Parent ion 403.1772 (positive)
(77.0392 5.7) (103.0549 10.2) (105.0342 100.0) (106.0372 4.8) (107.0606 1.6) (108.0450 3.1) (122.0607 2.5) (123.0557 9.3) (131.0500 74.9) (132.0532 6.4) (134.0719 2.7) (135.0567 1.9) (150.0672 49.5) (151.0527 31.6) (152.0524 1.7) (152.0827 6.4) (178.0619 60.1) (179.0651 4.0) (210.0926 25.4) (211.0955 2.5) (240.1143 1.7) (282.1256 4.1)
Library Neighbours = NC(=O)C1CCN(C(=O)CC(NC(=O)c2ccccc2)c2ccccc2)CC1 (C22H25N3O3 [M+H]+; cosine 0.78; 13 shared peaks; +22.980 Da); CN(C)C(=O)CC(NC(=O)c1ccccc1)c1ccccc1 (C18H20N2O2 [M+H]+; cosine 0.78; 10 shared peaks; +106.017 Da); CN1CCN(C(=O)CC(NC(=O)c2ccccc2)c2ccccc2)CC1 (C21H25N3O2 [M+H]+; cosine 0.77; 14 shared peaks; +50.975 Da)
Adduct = [M+H]+
Candidate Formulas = C23H22N4O3 (+1.8 ppm), C13H29ClFN6O3P (-3.0 ppm), C17H26F4O6 (+8.4 ppm); 123 CHNOPSFCl formulas within 10 ppm
Formula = C23H22N4O3
Fragments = 210.0926 C14H12NO+; 178.0619 C8H8N3O2+; 152.0827 C7H10N3O+; 150.0672 C7H8N3O+; 131.0500 C9H7O+; 123.0557 C6H7N2O+; 105.0342 C7H5O+; 103.0549 C8H7+
Diagnostic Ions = 105.0342 = benzoyl, 77.0392 = phenyl
Smiles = O=C(NC(CC(=O)N1CCc2nc[nH]c(=O)c2C1)c1ccccc1)c1ccccc1
Instrument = Bruker timsTOF Pro 2
Collision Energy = 40 eV
Ccs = 203.0
